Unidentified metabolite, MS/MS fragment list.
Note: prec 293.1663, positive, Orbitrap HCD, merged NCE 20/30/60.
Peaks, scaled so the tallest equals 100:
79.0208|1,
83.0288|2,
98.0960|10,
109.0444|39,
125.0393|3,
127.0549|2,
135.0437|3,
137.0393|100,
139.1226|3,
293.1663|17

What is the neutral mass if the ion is [M+H]+? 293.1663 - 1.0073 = 292.1590 Da.
8 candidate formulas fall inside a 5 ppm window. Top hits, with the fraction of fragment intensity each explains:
C16H21FN2O2 +1.1 ppm, 99%
C9H21FN8S -1.3 ppm, 33%
C13H22F2N2O3 -2.8 ppm, 10%
C11H22ClFN6 +4.0 ppm, 71%
C19H20N2O +5.0 ppm, 8%
Fragment-based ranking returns C16H21FN2O2; error = +1.1 ppm, RDBE = 7.
Annotated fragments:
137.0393 C8H6FO+, loss of C8H16N2O
109.0444 C7H6F+, loss of C9H16N2O2; fluorobenzyl
98.0960 C6H12N+, loss of C10H10FNO2
Which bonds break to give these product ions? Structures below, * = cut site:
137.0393 *C(=O)c1ccc(F)cc1C
109.0444 *c1ccc(F)cc1C
98.0960 *CC1CCN(*)CC1
Taken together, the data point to CC(=O)NCC1CCN(C(=O)c2ccc(F)cc2C)CC1 (C16H21FN2O2).
